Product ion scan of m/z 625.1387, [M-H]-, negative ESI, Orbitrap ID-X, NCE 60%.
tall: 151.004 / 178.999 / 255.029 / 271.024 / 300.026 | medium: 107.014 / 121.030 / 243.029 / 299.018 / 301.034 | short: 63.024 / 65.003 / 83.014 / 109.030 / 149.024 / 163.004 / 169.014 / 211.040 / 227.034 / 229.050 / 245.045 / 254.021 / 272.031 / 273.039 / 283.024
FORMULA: C27H30O17
SMILES: O=c1c(OC2OC(CO)C(O)C(O)C2O)c(-c2ccc(OC3OC(CO)C(O)C(O)C3O)c(O)c2)oc2cc(O)cc(O)c12
NAME: Quercetin 3,4'-diglucoside
MAIN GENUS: Allium
